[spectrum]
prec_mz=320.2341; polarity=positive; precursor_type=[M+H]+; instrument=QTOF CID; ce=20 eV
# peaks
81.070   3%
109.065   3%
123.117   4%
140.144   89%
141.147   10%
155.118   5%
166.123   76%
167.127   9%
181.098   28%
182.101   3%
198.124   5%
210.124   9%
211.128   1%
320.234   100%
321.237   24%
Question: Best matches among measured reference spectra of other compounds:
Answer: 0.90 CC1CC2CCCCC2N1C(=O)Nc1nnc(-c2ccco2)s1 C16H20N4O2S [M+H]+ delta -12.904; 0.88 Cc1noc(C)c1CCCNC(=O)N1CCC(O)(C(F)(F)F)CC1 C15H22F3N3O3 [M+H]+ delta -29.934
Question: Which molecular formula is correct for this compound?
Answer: C18H29N3O2
Question: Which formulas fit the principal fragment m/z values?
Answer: 210.124 C10H16N3O2+; 198.124 C9H16N3O2+; 181.098 C9H13N2O2+; 166.123 C10H16NO+; 140.144 C9H18N+
Question: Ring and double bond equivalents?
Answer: 6
Question: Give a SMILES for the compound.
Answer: Cc1noc(C)c1CCCNC(=O)N1CC(C)C2CCCCC21
